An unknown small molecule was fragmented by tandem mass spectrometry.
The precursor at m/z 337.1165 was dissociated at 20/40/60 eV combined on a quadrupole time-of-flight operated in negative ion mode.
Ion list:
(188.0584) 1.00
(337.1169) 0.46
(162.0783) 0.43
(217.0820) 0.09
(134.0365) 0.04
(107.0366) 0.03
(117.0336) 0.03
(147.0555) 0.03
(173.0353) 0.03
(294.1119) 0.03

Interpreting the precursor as [M-H]- gives M = 337.1165 + 1.0073, i.e. 338.1238 Da.
Of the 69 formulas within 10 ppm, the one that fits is C15H14N8O2 (-0.6 ppm, RDBE 13).
Explained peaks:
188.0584 C8H6N5O-, loss of C7H7N3O
162.0783 C7H8N5-, loss of C8H5N3O2
134.0365 C6H4N3O-, loss of C9H9N5O
Possible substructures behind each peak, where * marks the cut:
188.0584 *C(=O)Nc1cc(-c2nccn2C)n[nH]1
162.0783 *Nc1cc(-c2nccn2C)n[nH]1
134.0365 *n1nc2ccccn2c1=O
The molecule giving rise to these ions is Cn1ccnc1-c1cc(NC(=O)Cn2nc3ccccn3c2=O)[nH]n1 (C15H14N8O2).
Heads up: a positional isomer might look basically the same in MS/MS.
